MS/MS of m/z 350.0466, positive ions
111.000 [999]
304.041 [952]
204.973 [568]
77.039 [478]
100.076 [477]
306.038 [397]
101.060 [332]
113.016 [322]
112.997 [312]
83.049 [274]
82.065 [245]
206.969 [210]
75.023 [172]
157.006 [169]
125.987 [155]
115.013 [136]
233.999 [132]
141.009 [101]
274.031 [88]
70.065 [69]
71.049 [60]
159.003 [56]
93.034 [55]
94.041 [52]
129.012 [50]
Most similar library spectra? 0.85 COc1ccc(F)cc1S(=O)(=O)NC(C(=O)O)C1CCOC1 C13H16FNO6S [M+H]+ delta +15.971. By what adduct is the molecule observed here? [M+H]+. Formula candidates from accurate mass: C13H16ClNO6S (+1.8 ppm), C12H6ClF2N9 (-2.7 ppm), C13H9FN5O4P (+4.9 ppm), C22H7NO4 (+5.2 ppm), C9H7ClF3N9O (-6.0 ppm); 116 CHNOPSFCl formulas within 10 ppm. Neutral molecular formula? C13H16ClNO6S. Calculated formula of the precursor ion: C13H17ClNO6S+. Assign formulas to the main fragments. 304.041 C12H15ClNO4S+, 204.973 C7H6ClO3S+, 111.000 C6H4Cl+, 100.076 C5H10NO+, 77.039 C6H5+. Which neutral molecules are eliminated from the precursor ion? CH2O2 (formic acid (or H2O + CO)) to 304.041. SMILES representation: COc1ccc(Cl)cc1S(=O)(=O)NC(C(=O)O)C1CCOC1. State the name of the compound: 2-(5-chloro-2-methoxybenzenesulfonamido)-2-(oxolan-3-yl)acetic acid. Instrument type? Bruker timsTOF Pro 2. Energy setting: stepped 20/40/60 eV. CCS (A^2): 169.5.
